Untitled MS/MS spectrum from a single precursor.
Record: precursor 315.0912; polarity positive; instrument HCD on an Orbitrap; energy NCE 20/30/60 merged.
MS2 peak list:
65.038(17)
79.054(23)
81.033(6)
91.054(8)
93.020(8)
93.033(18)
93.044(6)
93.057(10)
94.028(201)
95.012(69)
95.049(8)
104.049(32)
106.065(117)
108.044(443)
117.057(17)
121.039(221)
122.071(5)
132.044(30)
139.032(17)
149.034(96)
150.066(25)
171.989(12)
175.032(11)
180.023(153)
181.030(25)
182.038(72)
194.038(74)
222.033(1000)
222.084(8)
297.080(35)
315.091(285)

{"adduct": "[M+H]+", "formula": "C15H14N4O2S", "smiles": "Cn1c(SCC(=O)Nc2ccccc2)nnc1-c1ccco1"}
